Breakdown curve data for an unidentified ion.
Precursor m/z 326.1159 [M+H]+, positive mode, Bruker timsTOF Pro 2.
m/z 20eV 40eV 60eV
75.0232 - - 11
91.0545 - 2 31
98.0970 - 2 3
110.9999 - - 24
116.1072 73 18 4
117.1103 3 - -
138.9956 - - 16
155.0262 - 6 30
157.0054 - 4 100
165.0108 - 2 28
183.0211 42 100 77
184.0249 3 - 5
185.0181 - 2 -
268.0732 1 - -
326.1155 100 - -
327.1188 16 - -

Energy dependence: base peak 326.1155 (C16H21ClNO4+) at low CE -> 157.0054 (C7H6ClO2+) at high CE.
Molecular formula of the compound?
C16H20ClNO4
Propose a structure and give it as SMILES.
CC1CN(C(=O)Cc2cc(Cl)c3c(c2)OCCO3)C(C)CO1
Name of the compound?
2-(8-chloro-2,3-dihydro-1,4-benzodioxin-6-yl)-1-(2,5-dimethylmorpholin-4-yl)ethan-1-one
